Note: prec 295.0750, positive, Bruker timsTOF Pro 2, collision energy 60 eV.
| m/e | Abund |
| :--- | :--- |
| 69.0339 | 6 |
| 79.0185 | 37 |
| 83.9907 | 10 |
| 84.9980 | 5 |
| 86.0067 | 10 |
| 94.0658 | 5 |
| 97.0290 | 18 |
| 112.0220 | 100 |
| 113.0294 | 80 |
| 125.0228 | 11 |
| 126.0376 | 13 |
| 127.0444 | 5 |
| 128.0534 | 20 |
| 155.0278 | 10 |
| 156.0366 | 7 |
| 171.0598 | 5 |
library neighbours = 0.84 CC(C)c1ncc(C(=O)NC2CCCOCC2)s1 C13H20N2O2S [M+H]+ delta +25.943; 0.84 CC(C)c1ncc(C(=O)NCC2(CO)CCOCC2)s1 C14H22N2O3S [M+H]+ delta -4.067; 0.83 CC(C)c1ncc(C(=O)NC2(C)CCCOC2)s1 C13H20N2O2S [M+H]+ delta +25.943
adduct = [M+H]+
neutral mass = 294.0674
candidate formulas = C7H13F3N2O7 (+0.8 ppm), C13H14N2O4S (+1.0 ppm), C10H18ClF3O2S (+3.1 ppm), C8H9F3N6O3 (-3.7 ppm), C14H15O5P (+6.8 ppm); 58 CHNOPSFCl formulas within 10 ppm
formula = C13H14N2O4S
fragments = 128.0534 C6H10NS+, 126.0376 C6H8NS+, 125.0228 C6H5O3+, 113.0294 C5H7NS+, 112.0220 C5H6NS+, 97.0290 C5H5O2+, 83.9907 C3H2NS+, 79.0185 C5H3O+
rdbe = 8
smiles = CC(C)c1ncc(C(=O)NCc2ccc(C(=O)O)o2)s1
